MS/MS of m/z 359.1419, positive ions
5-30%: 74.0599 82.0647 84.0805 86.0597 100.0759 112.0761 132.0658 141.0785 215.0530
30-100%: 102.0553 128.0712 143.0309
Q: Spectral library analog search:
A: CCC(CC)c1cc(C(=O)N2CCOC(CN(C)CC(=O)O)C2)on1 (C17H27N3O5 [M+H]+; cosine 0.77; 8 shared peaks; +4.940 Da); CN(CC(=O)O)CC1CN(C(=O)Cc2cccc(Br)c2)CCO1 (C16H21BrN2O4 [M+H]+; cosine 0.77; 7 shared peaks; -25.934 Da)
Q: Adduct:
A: [M+H]+
Q: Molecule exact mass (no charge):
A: 358.1340
Q: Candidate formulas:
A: C16H20F2N2O5 (+1.7 ppm), C17H16F2N6O (-2.1 ppm), C12H28ClN4O2PS (-3.6 ppm), C11H27ClN6OS2 (-8.4 ppm); 95 CHNOPSFCl formulas within 10 ppm
Q: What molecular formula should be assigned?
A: C16H20F2N2O5
Q: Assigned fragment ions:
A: 143.0309 C7H5F2O+; 128.0712 C6H10NO2+; 102.0553 C4H8NO2+
Q: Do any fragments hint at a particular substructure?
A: 100.0759 = methylene-morpholinium
Q: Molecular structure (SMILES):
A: CN(CC(=O)O)CC1CN(C(=O)COc2ccc(F)cc2F)CCO1
Q: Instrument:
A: Bruker timsTOF Pro 2
Q: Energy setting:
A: 40 eV
Q: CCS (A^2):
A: 176.5
